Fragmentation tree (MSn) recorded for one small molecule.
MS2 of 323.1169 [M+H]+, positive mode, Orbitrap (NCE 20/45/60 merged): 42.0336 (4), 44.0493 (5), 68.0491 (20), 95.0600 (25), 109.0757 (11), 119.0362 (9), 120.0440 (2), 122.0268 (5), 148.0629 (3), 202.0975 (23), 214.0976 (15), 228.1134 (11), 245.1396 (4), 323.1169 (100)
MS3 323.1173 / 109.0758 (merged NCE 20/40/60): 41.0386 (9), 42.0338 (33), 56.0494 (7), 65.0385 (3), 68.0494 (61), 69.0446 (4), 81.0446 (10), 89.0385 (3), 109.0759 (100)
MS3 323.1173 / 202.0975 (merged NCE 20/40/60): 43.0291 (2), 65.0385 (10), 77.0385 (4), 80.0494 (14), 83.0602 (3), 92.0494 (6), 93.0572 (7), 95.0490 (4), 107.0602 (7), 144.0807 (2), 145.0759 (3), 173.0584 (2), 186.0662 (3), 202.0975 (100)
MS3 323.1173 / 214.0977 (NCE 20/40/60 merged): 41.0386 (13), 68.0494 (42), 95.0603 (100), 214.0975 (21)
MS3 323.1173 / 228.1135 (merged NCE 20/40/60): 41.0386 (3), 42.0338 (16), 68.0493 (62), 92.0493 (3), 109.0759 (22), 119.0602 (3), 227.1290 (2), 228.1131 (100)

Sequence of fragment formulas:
C14H19N4O3S+, minus C3H7NO2S gives C11H12N3O+
C14H19N4O3S+, minus C2H7NO2S gives C12H12N3O+
C14H19N4O3S+, minus CH5NO2S gives C13H14N3O+
1. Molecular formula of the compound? C14H18N4O3S
2. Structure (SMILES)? CS(=O)(=O)NCCn1nc(C2CC2)n(-c2ccccc2)c1=O
